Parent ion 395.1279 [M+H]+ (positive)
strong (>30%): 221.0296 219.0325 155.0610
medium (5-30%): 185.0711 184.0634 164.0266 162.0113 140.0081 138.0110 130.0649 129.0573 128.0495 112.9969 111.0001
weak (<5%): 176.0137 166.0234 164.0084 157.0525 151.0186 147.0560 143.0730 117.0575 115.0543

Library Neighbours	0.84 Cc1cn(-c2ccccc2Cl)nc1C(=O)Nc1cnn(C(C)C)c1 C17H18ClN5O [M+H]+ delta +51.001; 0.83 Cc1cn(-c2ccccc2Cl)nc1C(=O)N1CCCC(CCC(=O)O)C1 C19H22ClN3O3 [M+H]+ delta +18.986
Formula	C21H19ClN4O2
Precursor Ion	C21H20ClN4O2+
Fragments	219.0325 C11H8ClN2O+, 185.0711 C11H9N2O+, 155.0610 C10H7N2+
Name	1-(2-chlorophenyl)-4-methyl-N-(2-oxo-2,3,4,5-tetrahydro-1H-1-benzazepin-7-yl)-1H-pyrazole-3-carboxamide
Smiles	Cc1cn(-c2ccccc2Cl)nc1C(=O)Nc1ccc2c(c1)CCCC(=O)N2
Instrument	Bruker timsTOF Pro 2
Collision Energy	60 eV
Ccs	210.3
